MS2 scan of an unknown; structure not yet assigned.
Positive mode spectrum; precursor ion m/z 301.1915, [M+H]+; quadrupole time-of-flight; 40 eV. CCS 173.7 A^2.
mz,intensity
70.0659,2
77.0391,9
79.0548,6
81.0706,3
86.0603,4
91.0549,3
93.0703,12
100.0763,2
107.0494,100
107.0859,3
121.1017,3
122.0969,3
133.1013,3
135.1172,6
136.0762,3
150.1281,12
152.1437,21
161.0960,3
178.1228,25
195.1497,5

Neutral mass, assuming [M+H]+: 301.1915 - 1.0073 = 300.1842 Da.
Neutral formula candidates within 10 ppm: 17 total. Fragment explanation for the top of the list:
C18H24N2O2 +1.5 ppm, 98%
C15H25FN2O3 -2.3 ppm, 96%
C11H21FN8O +6.6 ppm, 98%
C15H28N2O2S -9.7 ppm, 96%
Candidate C18H24N2O2 preferred (+1.5 ppm, RDBE 8); candidates such as C11H21FN8O achieve the same coverage only with more heteroatom kinds.
Sub-formulas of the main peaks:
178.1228 C11H16NO+, loss of C7H9NO
152.1437 C10H18N+, loss of C8H7NO2
150.1281 C10H16N+, loss of C8H9NO2
107.0494 C7H7O+, loss of C11H18N2O; hydroxybenzyl
93.0703 C7H9+, loss of C11H16N2O2
Substructure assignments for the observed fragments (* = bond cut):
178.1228 *C(=O)N1CCCC2(CC=CCC2)C1
152.1437 *N1CCCC2(CC=CCC2)C1
150.1281 *N1CCCC2(CC=CCC2)C1
107.0494 *Cc1ccc(O)cc1
Structure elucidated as O=C(NCc1ccc(O)cc1)N1CCCC2(CC=CCC2)C1; its formula is C18H24N2O2.
